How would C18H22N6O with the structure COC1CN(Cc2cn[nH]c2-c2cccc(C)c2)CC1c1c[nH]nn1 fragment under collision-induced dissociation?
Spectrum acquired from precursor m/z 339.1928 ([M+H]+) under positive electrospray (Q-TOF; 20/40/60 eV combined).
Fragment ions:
<p m="339.1932" h="0.137"/>
<p m="171.0925" h="1.000"/>
<p m="169.1092" h="0.914"/>
<p m="156.0689" h="0.086"/>
<p m="154.0659" h="0.129"/>
<p m="144.0814" h="0.245"/>
<p m="143.0734" h="0.033"/>
<p m="137.0827" h="0.121"/>
<p m="130.0657" h="0.107"/>
<p m="127.0547" h="0.089"/>
<p m="117.0705" h="0.075"/>
<p m="115.0546" h="0.043"/>
<p m="112.0759" h="0.045"/>
<p m="103.0546" h="0.030"/>
<p m="92.0503" h="0.070"/>
<p m="91.0544" h="0.045"/>
<p m="82.0653" h="0.039"/>
<p m="80.0498" h="0.120"/>
Collision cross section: 179.4
